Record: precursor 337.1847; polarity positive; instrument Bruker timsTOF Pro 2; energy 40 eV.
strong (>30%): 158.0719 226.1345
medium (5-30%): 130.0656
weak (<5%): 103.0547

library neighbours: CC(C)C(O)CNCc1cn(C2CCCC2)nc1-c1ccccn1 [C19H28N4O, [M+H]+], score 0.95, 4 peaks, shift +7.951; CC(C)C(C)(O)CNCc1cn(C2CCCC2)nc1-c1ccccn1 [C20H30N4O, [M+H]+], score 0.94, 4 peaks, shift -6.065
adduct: [M+H]+
neutral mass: 336.1762
formula: C17H22F2N4O
fragments: 226.1345 C11H17FN3O+; 130.0656 C9H8N+
smiles: OCC(F)(F)CNCc1cn(C2CCCC2)nc1-c1ccccn1
